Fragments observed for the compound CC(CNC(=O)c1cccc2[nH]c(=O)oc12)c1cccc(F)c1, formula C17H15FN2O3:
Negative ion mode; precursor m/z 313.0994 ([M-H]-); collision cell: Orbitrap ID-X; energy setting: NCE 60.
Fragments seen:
41.9984: 357
78.0351: 23
94.0062: 20
132.0092: 40
133.0171: 807
134.0249: 999
146.0487: 59
147.0328: 282
159.0202: 75
161.0121: 21
161.0360: 47
162.0436: 169
177.0307: 182
189.0307: 664
